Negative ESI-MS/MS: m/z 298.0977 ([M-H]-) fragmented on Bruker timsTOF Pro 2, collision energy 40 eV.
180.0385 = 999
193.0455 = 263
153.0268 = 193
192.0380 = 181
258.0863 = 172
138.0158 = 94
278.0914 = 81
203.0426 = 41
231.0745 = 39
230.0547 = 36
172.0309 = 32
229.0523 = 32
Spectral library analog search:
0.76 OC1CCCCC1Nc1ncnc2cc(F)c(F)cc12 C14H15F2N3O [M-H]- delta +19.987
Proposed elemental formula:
C14H13F4N3
Top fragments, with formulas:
278.0914 C14H11F3N3-, 258.0863 C14H10F2N3-, 203.0426 C11H5F2N2-, 192.0380 C9H4F2N3-, 180.0385 C8H4F2N3-
Structure, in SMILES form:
Fc1cc2ncc(NCC3CCCC3(F)F)nc2cc1F
Annotated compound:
N-[(2,2-difluorocyclopentyl)methyl]-6,7-difluoroquinoxalin-2-amine
